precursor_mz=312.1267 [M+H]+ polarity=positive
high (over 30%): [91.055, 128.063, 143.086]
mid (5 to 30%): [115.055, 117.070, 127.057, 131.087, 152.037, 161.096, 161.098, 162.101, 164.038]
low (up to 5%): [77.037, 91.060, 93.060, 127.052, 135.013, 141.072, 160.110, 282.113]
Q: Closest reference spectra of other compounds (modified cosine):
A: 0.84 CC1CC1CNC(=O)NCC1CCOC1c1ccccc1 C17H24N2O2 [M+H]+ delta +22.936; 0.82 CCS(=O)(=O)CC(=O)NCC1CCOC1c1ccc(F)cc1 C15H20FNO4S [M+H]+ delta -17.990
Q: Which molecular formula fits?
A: C15H21NO4S
Q: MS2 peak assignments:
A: 143.086 C11H11+, 128.063 C10H8+, 91.055 C7H7+
Q: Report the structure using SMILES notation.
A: CCS(=O)(=O)CC(=O)NCC1CCOC1c1ccccc1
Q: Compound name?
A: 2-(ethanesulfonyl)-N-{[(2S,3R)-2-phenyloxolan-3-yl]methyl}acetamide
Q: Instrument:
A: Bruker timsTOF Pro 2
Q: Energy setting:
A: stepped 20/40/60 eV
Q: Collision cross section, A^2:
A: 166.9
